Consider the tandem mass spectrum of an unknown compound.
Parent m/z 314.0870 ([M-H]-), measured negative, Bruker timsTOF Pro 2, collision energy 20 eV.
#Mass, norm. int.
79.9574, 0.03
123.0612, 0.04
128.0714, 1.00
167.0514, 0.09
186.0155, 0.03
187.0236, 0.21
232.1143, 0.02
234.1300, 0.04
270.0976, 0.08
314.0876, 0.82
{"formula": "C14H18FNO4S", "groups": "carboxylic acid, sulfonamide, benzene ring, aryl fluoride", "smiles": "Cc1ccc(CS(=O)(=O)N(CC(=O)O)C2CCC2)cc1F"}
